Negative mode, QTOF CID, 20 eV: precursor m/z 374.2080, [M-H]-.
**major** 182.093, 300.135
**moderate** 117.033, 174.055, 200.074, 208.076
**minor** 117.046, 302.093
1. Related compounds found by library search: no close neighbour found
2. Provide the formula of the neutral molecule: C20H29N3O4
3. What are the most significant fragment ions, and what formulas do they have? 300.135 C16H18N3O3-, 200.074 C12H10NO2-, 182.093 C8H12N3O2-, 174.055 C10H8NO2-, 117.033 C8H5O-
4. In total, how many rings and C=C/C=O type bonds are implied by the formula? 8
5. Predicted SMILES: CC(C)COC(=O)N1CCCN(C(=O)CNC(=O)Cc2ccccc2)CC1
